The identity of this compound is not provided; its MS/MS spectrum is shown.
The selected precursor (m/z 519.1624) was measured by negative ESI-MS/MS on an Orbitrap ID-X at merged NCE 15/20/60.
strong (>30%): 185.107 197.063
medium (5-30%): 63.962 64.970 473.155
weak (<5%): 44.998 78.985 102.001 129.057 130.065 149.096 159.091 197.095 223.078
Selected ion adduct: [M+HCOO]-. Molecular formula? C24H30N2O4S2. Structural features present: secondary amine; benzene ring; indole. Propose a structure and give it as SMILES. CC(C)(C)c1ccc(S(=O)(=O)C2CS(=O)(=O)CC2NCCc2c[nH]c3ccccc23)cc1.
